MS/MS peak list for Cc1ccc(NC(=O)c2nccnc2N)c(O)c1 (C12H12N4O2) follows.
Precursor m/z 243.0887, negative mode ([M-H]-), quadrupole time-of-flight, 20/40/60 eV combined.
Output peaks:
mz 94.0413 abund 14 "C4H4N3-"; mz 119.0364 abund 14 "C5H3N4-"; mz 122.0616 abund 14 "C7H8NO-"; mz 148.0405 abund 100 "C8H6NO2-"; mz 225.0784 abund 89 "C12H9N4O-"; mz 243.0886 abund 51 "C12H11N4O2-"
Ion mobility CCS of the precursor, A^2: 154.6
